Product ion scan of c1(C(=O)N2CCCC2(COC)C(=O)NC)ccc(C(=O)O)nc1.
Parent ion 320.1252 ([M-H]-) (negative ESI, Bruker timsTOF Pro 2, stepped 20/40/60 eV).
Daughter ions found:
ProductMz Intensity Ion
78.035 21 C5H4N-
122.025 100 C6H4NO2-
187.088 4 C11H11N2O-
201.068 9 C11H9N2O2-
204.091 3 C11H12N2O2-
216.079 6 C11H10N3O2-
219.115 4 C12H15N2O2-
245.093 3 C13H13N2O3-
246.101 7 C13H14N2O3-
249.125 7 C13H17N2O3-
276.136 11 C14H18N3O3-
320.125 9 C15H18N3O5-
CCS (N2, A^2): 186.6
